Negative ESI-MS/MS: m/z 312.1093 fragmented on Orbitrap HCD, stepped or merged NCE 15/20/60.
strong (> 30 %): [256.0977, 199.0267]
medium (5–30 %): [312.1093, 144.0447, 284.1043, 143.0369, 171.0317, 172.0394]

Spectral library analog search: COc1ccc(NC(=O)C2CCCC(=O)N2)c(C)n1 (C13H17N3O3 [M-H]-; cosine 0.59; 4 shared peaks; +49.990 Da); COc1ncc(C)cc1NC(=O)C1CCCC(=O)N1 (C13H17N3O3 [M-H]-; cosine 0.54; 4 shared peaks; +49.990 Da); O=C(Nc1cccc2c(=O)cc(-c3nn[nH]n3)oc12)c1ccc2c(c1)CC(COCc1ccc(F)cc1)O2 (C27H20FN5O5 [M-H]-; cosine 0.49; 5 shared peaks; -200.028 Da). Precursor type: [M-H]-. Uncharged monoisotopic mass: 313.1175. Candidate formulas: C11H19F3N3O2P (-0.4 ppm), C15H15N5O3 (-2.9 ppm), C8H20FN7OS2 (+3.5 ppm); 18 CHNOPSFCl formulas within 5 ppm. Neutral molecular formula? C15H15N5O3. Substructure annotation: ketone; benzene ring; pyridine. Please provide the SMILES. CCCCn1c(=O)c(C(=O)c2nn[nH]n2)c(O)c2ccccc21.
